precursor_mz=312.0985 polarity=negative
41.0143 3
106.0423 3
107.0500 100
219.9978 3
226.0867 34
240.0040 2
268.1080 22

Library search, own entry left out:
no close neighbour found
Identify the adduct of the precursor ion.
[M-H]-
Formula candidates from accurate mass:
C14H17F2N3OS (-0.8 ppm), C8H16F5N3O4 (-1.0 ppm), C16H15N3O4 (-1.5 ppm), C16H18ClF2NO (+4.1 ppm); 23 CHNOPSFCl formulas within 5 ppm
Write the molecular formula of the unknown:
C16H15N3O4
Anyone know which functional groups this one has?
carboxylic acid; ester; guanidine; benzene ring
Structure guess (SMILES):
NC(N)=Nc1ccc(C(=O)Oc2ccc(CC(=O)O)cc2)cc1
MS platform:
Orbitrap ID-X, MSn scans merged into one pseudo-MS2
Which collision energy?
stepped or merged NCE 15/20/40/60
